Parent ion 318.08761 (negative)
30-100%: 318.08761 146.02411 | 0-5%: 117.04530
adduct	[M-H]-
formula	C18H13N3O3
fragments	146.02411 C8H4NO2-
smiles	CC(C(=O)Nc1ccccc1C#N)N1C(=O)c2ccccc2C1=O
instrument	Orbitrap ID-X
collision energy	20% (normalized)
